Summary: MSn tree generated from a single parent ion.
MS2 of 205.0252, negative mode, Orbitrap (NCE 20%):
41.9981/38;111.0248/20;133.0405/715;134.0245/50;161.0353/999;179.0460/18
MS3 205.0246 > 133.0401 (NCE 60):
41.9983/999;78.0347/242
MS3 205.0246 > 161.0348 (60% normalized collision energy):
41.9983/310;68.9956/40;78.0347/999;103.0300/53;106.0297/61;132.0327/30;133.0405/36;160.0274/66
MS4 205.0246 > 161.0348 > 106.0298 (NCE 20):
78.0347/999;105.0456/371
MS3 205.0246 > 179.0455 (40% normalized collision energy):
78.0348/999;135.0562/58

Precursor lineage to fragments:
C9H5N2O4- -(C2O3)-> C7H5N2O-
C9H5N2O4- -(CO2)-> C8H5N2O2- -(C2HNO)-> C6H4NO-
1. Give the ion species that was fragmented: [M-H]-
2. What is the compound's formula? C9H6N2O4
3. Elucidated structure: O=C(O)CN1C(=O)c2ccncc2C1=O
